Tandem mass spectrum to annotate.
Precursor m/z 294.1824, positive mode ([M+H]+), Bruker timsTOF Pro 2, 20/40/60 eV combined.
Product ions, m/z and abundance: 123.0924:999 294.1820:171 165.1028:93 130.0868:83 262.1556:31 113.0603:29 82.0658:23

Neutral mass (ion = [M+H]+): 294.1824 - 1.0073 = 293.1751 Da.
For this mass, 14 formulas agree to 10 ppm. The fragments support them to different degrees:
C15H23N3O3 +4.0 ppm, 100%
C9H24N7O2P +7.6 ppm, 93%
C8H20FN9O2 +9.3 ppm, 98%
Top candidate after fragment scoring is C15H23N3O3 at +4.0 ppm with RDBE 6.
The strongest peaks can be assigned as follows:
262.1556 C14H20N3O2+, loss of methanol (CH4O)
165.1028 C9H13N2O+, loss of C6H11NO2
130.0868 C6H12NO2+, loss of C9H12N2O
123.0924 C7H11N2+, loss of C8H13NO3
Putative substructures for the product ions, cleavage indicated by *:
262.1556 *C(=O)C1(CNC(=O)CC(C)c2c(C)n[nH]c2C)CC1
165.1028 *C(=O)CC(C)c1c(C)n[nH]c1C
130.0868 *NCC1(C(=O)OC)CC1
123.0924 *C(C)c1c(C)n[nH]c1C
Our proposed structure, C(C)(CC(=O)NCC1(C(=O)OC)CC1)c1c(C)n[nH]c1C, matches the formula C15H23N3O3.
